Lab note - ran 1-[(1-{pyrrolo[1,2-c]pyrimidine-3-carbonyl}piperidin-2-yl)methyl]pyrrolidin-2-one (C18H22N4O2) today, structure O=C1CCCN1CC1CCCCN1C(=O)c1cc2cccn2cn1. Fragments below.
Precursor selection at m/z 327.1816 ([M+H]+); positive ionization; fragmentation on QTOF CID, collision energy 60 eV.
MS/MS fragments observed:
{"Mz": [117.0452, 90.0342, 145.0404, 165.1395, 242.1295],
 "RelativeIntensity": [999, 193, 167, 125, 24],
 "annotation": ["C7H5N2+", "C6H4N+", "C8H5N2O+", "C10H17N2+", "C14H16N3O+"]}
